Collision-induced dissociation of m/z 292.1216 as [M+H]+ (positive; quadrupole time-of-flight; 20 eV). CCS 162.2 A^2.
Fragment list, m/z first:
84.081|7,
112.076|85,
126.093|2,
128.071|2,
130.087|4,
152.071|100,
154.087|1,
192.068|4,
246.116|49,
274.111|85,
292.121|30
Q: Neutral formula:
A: C12H21NO5S
Q: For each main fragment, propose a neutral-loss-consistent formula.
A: 274.111 C12H20NO4S+, 246.116 C11H20NO3S+, 152.071 C8H10NO2+, 112.076 C6H10NO+, 84.081 C5H10N+
Q: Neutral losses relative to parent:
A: H2O (water) to 274.111, CH2O2 (formic acid (or H2O + CO)) to 246.116
Q: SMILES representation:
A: CC(C)CS(=O)(=O)CC(=O)N1CCCC(C(=O)O)C1
